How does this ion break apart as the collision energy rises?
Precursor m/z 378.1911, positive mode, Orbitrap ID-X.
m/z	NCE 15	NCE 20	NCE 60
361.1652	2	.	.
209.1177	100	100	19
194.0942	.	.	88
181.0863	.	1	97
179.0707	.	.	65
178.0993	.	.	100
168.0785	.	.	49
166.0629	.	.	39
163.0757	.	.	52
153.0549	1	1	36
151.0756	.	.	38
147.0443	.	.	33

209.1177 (C12H17O3+) dominates at low energy and 178.0993 (C11H14O2+) at high energy.
- Which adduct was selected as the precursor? [M+NH4]+
- Determine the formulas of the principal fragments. 209.1177 C12H17O3+, 194.0942 C11H14O3+, 181.0863 C10H13O3+, 179.0707 C10H11O3+, 178.0993 C11H14O2+, 168.0785 C9H12O3+, 166.0629 C9H10O3+, 163.0757 C10H11O2+
- From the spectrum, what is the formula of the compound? C20H24O6
- Elucidated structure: COc1cc(C=O)ccc1OC(C)Cc1cc(OC)c(OC)c(OC)c1
